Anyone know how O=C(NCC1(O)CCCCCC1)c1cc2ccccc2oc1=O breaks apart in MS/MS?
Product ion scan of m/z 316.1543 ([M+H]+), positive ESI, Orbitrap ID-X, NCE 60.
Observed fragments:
|m/z|Intensität|Zuordnung|
|-----|-----|-----|
|55.0542|6|C4H7+|
|67.0541|88|C5H7+|
|81.0698|12|C6H9+|
|89.0385|3||
|109.1011|11|C8H13+|
|145.0284|5|C9H5O2+|
|191.0339|100||
